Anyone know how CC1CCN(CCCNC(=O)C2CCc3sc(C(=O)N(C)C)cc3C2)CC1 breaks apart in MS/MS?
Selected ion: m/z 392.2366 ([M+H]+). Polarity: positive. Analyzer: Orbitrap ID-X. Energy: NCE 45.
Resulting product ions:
strong (>30%): 293.132 [C15H21N2O2S+]
medium (5-30%): 72.044 [C3H6NO+] 208.079 [C11H14NOS+] 235.090 [C12H15N2OS+] 236.074 [C12H14NO2S+] 250.090 [C13H16NO2S+] 392.237 [C21H34N3O2S+]
